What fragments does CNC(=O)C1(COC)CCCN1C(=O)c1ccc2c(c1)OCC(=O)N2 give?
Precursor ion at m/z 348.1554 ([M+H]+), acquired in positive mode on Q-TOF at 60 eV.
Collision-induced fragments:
masses = [176.0360, 148.0402, 92.0496, 106.0279, 120.0460, 78.0344, 93.0325, 213.0549, 114.0928, 102.0343, 120.0420, 65.0385, 83.0741, 200.1162, 158.0686]
heights = [1.00, 0.81, 0.38, 0.29, 0.13, 0.11, 0.07, 0.05, 0.05, 0.04, 0.04, 0.04, 0.03, 0.03, 0.02]
annotation = ["C9H6NO3+", "C8H6NO2+", "C6H6N+", "", "C7H6NO+", "C5H4N+", "", "", "C6H12NO+", "C7H4N+", "", "C5H5+", "C5H9N+", "", "C6H10N2O3+"]
CCS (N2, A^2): 254.8
